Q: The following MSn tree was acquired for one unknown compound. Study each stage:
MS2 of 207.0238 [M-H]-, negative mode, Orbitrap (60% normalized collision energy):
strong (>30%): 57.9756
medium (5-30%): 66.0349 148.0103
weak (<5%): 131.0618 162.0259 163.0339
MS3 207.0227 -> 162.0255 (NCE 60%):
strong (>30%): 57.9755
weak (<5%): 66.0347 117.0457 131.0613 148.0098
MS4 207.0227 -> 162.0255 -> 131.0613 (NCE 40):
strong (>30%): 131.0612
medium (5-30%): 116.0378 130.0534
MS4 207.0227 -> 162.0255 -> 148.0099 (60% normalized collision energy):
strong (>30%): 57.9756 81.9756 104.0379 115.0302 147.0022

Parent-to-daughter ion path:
C9H7N2O2S- -(CHO2)-> C8H6N2S- -(CH2)-> C7H4N2S-
formula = C9H8N2O2S
smiles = Cc1ncsc1-c1c[nH]cc1C(=O)O
